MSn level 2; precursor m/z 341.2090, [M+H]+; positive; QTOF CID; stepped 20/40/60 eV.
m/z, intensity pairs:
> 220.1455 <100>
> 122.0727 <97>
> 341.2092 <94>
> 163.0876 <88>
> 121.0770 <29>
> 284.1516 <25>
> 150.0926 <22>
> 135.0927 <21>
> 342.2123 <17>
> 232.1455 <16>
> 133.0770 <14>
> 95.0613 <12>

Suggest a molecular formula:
C18H24N6O
2D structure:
Cc1cc(NCC2CCC(=O)N(C3CC3)C2c2nccn2C)ncn1
